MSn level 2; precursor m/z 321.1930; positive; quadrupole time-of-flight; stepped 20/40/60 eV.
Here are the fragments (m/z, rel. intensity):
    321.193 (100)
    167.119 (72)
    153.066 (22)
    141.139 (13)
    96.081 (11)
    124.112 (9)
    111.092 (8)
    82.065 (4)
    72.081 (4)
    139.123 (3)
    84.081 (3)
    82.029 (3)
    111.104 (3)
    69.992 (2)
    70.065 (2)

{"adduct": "[M+H]+", "formula": "C16H24N4O3", "groups": "amide, tertiary amine, piperazine, pyrrolidine", "smiles": "CC(C)c1cc(NC(=O)C(=O)N2CC3CCCN3CC2C)no1"}
